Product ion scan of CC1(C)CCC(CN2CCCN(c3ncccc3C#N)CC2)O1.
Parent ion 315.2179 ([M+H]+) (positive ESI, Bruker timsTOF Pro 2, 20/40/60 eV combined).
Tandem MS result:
Big peaks [>30%]: [132.056 [C7H6N3+],160.087 [C9H10N3+],315.218 [C18H27N4O+]]
Mid-size peaks [5-30%]: [95.086 [C7H11+],103.029 [C6H3N2+],105.045 [C6H5N2+],146.072 [C8H8N3+],170.154 [C10H20NO+],172.087 [C10H10N3+]]
Small peaks [<5%]: [78.034 [C5H4N+],96.082 [C6H10N+],158.072 [C9H8N3+],168.139 [C10H18NO+]]
Collision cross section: 171.9
